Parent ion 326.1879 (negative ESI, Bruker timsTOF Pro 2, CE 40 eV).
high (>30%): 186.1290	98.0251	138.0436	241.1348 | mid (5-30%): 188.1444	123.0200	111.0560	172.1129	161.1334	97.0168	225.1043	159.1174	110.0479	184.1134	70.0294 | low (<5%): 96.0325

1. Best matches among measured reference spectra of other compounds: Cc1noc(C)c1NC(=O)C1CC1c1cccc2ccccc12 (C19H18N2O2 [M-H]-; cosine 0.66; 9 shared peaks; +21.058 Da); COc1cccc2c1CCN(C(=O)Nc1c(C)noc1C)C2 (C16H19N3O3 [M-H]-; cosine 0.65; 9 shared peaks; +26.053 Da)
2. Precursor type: [M-H]-
3. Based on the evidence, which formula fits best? C19H25N3O2
4. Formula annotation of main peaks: 188.1444 C13H18N-; 186.1290 C13H16N-; 172.1129 C12H14N-; 161.1334 C12H17-; 159.1174 C12H15-; 138.0436 C6H6N2O2-; 123.0200 C5H3N2O2-; 111.0560 C5H7N2O-
5. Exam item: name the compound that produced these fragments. 7-tert-butyl-N-(3,5-dimethyl-1,2-oxazol-4-yl)-1,2,3,4-tetrahydroisoquinoline-2-carboxamide
6. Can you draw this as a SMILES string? Cc1noc(C)c1NC(=O)N1CCc2ccc(C(C)(C)C)cc2C1
